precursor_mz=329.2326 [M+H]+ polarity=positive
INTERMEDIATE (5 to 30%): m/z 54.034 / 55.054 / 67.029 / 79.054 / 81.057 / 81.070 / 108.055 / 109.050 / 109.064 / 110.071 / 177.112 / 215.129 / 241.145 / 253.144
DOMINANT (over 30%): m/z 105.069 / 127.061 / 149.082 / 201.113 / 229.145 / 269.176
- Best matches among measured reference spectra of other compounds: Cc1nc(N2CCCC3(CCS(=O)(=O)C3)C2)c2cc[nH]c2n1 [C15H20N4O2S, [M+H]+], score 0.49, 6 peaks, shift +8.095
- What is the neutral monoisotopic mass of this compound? 328.2263
- Which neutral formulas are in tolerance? C14H28F4N4 (+1.0 ppm), C18H32O5 (+1.1 ppm), C19H36S2 (-1.6 ppm), C9H26F2N10O (-1.8 ppm), C19H28N4O (-3.0 ppm); 7 CHNOPSFCl formulas within 5 ppm
- Which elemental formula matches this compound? C19H28N4O
- Major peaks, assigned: 269.176 C16H21N4+, 229.145 C13H17N4+, 201.113 C11H13N4+, 149.082 C7H9N4+, 105.069 C8H9+
- Structure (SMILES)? COC1(C)CCCN(c2nnc(Cc3ccccc3C)n2CC)C1
- Instrument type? Orbitrap ID-X
- CE: 60% (normalized)
